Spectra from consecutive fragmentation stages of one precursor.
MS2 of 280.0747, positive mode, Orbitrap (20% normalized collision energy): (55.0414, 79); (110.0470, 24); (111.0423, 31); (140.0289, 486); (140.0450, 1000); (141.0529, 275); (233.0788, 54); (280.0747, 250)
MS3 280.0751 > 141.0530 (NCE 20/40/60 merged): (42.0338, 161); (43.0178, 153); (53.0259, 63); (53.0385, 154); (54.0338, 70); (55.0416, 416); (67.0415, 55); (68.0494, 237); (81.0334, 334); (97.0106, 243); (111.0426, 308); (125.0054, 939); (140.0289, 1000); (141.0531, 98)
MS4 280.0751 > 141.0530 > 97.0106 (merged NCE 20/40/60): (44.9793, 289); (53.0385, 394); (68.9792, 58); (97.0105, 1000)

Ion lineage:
C12H14N3O3S+ -(C7H7OS)-> C5H7N3O2+
ADDUCT	[M+H]+
FORMULA	C12H13N3O3S
SMILES	c1(COc2ccc(SC)cc2)ncc([N+](=O)[O-])n1C
NAME	Fexinidazole
